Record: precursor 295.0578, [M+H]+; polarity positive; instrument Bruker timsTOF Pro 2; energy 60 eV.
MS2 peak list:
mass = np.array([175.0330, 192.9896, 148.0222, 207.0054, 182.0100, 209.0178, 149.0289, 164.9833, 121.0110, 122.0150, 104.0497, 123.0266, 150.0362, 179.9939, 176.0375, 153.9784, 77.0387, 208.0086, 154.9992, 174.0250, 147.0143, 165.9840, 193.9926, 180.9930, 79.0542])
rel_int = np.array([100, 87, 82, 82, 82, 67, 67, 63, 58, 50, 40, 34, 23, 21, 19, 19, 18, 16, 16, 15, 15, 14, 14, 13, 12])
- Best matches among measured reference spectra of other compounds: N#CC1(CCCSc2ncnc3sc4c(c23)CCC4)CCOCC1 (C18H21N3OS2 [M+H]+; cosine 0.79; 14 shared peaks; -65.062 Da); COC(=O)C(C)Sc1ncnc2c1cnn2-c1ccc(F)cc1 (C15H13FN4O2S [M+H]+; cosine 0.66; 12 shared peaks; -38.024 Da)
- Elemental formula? C13H14N2O2S2
- Enter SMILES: COC(=O)CCSc1ncnc2sc3c(c12)CCC3
